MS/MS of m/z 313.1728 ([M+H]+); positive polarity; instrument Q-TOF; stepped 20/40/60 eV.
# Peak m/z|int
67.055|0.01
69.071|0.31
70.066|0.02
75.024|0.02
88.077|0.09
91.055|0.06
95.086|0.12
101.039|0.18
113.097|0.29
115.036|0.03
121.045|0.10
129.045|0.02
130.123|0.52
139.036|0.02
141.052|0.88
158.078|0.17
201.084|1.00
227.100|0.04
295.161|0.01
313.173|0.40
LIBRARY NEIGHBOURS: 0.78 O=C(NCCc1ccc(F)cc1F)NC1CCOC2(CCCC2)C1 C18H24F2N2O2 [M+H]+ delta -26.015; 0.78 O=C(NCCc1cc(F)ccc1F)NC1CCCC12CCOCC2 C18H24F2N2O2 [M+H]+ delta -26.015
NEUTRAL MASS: 312.1649
CANDIDATE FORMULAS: C16H22F2N2O2 (+1.9 ppm), C11H23ClF2N6 (+4.6 ppm), C11H20F4N6 (-9.7 ppm); 27 CHNOPSFCl formulas within 10 ppm
FORMULA: C16H22F2N2O2
FRAGMENTS: 201.084 C9H11F2N2O+, 141.052 C8H7F2+, 130.123 C7H16NO+, 113.097 C7H13O+, 69.071 C5H9+
RDBE: 6
GROUPS: urea, benzene ring, aryl fluoride
SMILES: CC1CC(NC(=O)NCCc2ccc(F)c(F)c2)CC(C)O1
NAME: 1-[2-(3,4-difluorophenyl)ethyl]-3-(2,6-dimethyloxan-4-yl)urea
